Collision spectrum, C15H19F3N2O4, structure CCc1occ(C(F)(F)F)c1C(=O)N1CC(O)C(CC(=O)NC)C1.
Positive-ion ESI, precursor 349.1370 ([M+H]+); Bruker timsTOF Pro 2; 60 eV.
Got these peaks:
over 30%: m/z 95.030, 115.036 [C6H5F2+], 143.031 [C7H5F2O+], 191.032 [C8H6F3O2+]
5 to 30%: m/z 75.024, 100.013, 114.028, 123.024 [C7H4FO+], 148.013 [C6H3F3O+], 171.025 [C8H5F2O2+], 176.009 [C7H3F3O2+]
up to 5%: m/z 68.050 [C4H6N+], 74.016 [C6H2+], 80.050, 82.066 [C5H8N+], 120.018 [C5H3F3+], 123.036, 151.019 [C8H4FO2+]
Ion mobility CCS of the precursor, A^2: 171.8
